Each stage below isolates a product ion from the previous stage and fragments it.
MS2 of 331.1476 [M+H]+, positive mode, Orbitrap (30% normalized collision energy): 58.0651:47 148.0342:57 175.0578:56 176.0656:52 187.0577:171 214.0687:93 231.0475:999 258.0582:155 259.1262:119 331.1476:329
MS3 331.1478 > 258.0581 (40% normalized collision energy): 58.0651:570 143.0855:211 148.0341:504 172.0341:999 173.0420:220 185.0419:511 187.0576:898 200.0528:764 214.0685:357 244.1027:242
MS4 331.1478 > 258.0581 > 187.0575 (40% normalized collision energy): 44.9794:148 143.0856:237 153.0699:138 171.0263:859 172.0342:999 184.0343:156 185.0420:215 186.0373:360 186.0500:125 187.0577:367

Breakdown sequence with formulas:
C18H23N2O2S+ -(C4H11N)-> C14H12NO2S+ -(C2HNO2)-> C12H11S+
1. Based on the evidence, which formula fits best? C18H22N2O2S
2. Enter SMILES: CCOC(=O)C(C#N)(CCN(C)C)c1csc2ccc(C)cc12
